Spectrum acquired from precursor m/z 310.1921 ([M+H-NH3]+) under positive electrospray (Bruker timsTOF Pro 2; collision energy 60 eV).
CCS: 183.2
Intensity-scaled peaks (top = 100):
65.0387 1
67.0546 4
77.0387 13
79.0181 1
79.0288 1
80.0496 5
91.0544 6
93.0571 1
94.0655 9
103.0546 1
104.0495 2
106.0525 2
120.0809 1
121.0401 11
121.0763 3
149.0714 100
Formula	C19H26N4O
Smiles	CC(C)c1ccc(C(N)CNC(=O)c2n[nH]c3c2CCCC3)cc1
Name	N-{2-amino-2-[4-(propan-2-yl)phenyl]ethyl}-4,5,6,7-tetrahydro-1H-indazole-3-carboxamide
